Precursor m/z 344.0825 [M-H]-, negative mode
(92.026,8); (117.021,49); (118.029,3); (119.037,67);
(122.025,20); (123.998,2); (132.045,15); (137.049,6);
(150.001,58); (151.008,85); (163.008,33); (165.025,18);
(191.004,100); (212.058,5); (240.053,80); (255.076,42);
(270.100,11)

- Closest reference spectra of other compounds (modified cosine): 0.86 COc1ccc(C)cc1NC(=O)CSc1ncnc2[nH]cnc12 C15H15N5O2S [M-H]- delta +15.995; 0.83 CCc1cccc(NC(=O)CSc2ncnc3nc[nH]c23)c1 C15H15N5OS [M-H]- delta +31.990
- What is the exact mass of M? 345.0896
- Formulas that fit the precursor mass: C15H15N5O3S (+0.6 ppm), C14H20Cl2F3NO (+6.9 ppm), C8H15F3N7O3P (-8.2 ppm); 85 CHNOPSFCl formulas within 10 ppm
- Molecular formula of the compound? C15H15N5O3S
- Note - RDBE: 11
- Substructure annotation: amide, methoxy, thioether, benzene ring, imidazole, pyrimidine
- Any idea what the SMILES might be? COc1ccc(NC(=O)CSc2ncnc3[nH]cnc23)cc1OC
- Instrument: Bruker timsTOF Pro 2
- Collision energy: 40 eV
- CCS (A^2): 179.5
